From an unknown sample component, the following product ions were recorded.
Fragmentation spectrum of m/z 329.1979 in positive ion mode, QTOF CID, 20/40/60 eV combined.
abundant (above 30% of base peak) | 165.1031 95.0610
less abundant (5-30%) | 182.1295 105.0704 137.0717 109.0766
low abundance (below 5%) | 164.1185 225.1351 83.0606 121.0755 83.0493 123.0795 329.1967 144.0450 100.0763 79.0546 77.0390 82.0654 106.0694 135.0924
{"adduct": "[M+H]+", "neutral_mass": "328.1899", "precursor_ion": "C18H25N4O2+", "fragments": "182.1295 C9H16N3O+, 165.1031 C9H13N2O+, 137.0717 C7H9N2O+, 105.0704 C8H9+, 95.0610 C5H7N2+", "formula": "C18H24N4O2", "rdbe": "9", "groups": "urea; benzene ring; pyrazole", "smiles": "CC(NC(=O)NC1CCCOC1c1cnn(C)c1)c1ccccc1"}
